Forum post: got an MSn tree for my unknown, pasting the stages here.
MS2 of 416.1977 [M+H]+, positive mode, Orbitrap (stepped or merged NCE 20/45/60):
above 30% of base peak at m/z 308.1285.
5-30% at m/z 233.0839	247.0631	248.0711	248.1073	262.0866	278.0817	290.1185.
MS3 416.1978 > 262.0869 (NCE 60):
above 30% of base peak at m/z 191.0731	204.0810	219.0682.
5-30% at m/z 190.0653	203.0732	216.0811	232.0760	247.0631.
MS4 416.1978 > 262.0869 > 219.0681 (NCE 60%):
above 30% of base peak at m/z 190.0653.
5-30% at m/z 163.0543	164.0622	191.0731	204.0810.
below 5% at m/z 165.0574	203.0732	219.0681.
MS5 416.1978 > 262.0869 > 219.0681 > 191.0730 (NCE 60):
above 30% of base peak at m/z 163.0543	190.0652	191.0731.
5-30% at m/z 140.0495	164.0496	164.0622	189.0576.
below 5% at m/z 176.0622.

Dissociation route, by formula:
C25H26N3O3+ -(C8H14N2O)-> C17H12NO2+ -(C2H3O)-> C15H9NO+ -(CO)-> C14H9N+
- Assigned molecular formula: C25H25N3O3
- Structure, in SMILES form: CCOc1cc(C(Nc2cc(C)ccn2)c2ccc3cccnc3c2O)ccc1OC
